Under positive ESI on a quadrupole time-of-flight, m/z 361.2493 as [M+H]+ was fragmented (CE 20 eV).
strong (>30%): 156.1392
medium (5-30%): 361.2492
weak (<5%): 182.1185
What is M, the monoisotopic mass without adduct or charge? 360.2413. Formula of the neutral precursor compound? C21H32N2O3. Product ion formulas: 156.1392 C9H18NO+. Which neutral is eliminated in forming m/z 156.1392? C12H15NO2. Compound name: 6-cyclobutyl-N-{2-[(4-methoxyphenyl)methyl]propyl}-1,4-oxazepane-4-carboxamide. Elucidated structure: COc1ccc(CC(C)CNC(=O)N2CCOCC(C3CCC3)C2)cc1.
